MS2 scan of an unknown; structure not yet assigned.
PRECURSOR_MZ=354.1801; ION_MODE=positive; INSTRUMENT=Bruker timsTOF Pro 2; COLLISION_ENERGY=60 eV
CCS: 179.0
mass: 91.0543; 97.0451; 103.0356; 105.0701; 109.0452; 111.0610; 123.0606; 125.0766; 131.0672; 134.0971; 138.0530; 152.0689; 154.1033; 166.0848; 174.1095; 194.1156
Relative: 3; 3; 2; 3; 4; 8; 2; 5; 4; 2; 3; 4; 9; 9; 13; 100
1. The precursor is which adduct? [M+H]+
2. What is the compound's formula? C18H22F3N3O
3. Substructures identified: tertiary amine; benzene ring; piperidine; pyrimidine; trifluoromethyl
4. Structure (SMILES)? Cn1c(CN2CCC(C(F)(F)F)C(C)(C)C2)nc2ccccc2c1=O
